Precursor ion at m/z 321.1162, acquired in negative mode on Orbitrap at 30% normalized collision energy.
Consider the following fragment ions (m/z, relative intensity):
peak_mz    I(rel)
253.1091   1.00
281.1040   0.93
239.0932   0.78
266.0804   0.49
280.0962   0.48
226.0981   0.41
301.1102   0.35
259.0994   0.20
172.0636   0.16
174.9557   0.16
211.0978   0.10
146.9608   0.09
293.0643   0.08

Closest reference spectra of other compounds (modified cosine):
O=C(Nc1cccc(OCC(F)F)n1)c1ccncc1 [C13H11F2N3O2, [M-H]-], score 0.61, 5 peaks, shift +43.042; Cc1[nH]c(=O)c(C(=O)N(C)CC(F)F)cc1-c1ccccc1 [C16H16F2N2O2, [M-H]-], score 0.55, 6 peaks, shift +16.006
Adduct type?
[M-H]-
Identify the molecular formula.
C15H16F2N4O2
Report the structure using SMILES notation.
CC(=O)Nc1cc(C(=O)Nc2cnn(C)c2C(F)F)ccc1C
